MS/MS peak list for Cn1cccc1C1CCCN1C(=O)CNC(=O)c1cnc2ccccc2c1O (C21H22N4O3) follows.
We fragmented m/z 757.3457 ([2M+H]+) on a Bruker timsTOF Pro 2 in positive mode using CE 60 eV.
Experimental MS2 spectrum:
(134.0972,0.08)
(172.0396,0.27)
(201.0663,1.00)
(229.0610,0.49)
CCS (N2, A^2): 262.1
